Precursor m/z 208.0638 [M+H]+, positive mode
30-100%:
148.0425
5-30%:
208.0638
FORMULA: C7H13NO4S
PRECURSOR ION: C7H14NO4S+
FRAGMENTS: 148.0425 C5H10NO2S+
NEUTRAL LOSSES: C2H4O2 (acetic acid) to 148.0425
RDBE: 2
GROUPS: carboxylic acid; sulfone; tertiary amine
SMILES: CN1CCS(=O)(=O)CC1CC(=O)O
INSTRUMENT: Orbitrap ID-X
COLLISION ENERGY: NCE 20
